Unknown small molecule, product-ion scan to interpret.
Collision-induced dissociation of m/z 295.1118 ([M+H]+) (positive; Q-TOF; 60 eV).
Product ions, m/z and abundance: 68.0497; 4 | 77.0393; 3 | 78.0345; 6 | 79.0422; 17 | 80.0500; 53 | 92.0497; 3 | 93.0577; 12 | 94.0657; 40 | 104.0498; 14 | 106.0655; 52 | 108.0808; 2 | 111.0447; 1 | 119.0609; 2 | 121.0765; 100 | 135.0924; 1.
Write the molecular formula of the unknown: C14H18N2O3S. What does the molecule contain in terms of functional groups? sulfonamide, pyridine, furan. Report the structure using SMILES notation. Cc1cc(S(=O)(=O)N(C)C(C)c2cccnc2)c(C)o1.
